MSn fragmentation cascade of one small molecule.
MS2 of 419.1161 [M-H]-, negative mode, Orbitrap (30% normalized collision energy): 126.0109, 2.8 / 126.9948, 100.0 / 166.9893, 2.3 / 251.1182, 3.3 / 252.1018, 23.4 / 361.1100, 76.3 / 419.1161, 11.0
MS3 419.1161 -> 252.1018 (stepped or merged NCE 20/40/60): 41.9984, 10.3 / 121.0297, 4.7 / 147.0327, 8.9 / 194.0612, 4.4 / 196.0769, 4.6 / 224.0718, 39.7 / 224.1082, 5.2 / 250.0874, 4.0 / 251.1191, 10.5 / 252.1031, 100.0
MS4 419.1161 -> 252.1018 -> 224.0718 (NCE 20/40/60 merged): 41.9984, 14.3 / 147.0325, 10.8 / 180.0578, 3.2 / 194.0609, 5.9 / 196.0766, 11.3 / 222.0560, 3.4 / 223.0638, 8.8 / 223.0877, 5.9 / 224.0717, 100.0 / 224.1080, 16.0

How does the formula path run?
C24H20ClN2O3- -(C8H6ClNO)-> C16H14NO2- -(C2H4)-> C14H10NO2-
What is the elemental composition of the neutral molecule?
C24H21ClN2O3
Proposed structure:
O=C(COc1ccc(Cl)cc1)Nc1ccc2c(c1)N(C(=O)c1ccccc1)CCC2
